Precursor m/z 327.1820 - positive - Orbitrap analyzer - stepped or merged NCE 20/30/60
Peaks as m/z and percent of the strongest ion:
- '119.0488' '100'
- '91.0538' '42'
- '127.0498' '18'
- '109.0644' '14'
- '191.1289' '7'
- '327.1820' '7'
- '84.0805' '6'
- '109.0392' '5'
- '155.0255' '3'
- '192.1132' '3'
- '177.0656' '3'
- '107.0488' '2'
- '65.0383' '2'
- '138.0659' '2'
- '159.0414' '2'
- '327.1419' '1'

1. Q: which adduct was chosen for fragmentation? [M+H]+
2. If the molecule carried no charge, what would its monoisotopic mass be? 326.1743
3. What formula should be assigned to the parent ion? C18H23N4O2+
4. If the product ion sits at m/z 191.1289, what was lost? C8H8O2
5. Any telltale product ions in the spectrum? 84.0805 = tetrahydropyridinium (piperidine type)
6. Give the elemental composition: C18H22N4O2
7. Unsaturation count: 10
8. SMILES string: Cc1cc(C(=O)N2CCC(NC(=O)c3ccccc3C)CC2)n[nH]1
